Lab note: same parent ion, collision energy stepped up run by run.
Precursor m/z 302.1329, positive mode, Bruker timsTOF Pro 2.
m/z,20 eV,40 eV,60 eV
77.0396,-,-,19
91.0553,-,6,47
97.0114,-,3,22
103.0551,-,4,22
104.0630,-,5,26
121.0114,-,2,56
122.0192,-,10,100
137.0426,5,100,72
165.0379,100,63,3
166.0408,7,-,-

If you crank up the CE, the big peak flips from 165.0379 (C9H9OS+) to 122.0192 (C7H6S+).
1. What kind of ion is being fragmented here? [M+H]+
2. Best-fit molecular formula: C16H19N3OS
3. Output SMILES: CSc1ccc(C)c(C(=O)Nc2[nH]nc(C3CC3)c2C)c1
